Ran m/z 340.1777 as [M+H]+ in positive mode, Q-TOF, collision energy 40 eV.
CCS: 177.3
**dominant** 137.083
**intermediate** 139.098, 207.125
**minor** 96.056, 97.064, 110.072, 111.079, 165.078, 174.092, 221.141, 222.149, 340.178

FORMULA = C18H21N5O2
SMILES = Cc1nnc2n1CCN(C(=O)C(Oc1ccccc1C#N)C(C)C)C2
